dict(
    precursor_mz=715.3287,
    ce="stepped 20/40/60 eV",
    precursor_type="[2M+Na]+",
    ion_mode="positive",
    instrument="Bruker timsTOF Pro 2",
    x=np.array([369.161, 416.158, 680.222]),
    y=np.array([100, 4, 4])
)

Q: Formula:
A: C19H23FN2O3
